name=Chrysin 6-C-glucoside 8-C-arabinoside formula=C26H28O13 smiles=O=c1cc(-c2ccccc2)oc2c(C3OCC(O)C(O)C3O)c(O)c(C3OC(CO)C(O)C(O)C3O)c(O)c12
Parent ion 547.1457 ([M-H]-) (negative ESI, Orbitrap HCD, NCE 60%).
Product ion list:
mid-size peaks, 5–30 %: 191.034 / 267.065 / 279.065 / 280.073 / 291.065 / 295.060 / 307.060 / 308.068 / 319.060 / 321.076 / 349.071 / 379.082
big peaks, > 30 %: 281.081 / 309.076 / 337.071 / 367.081
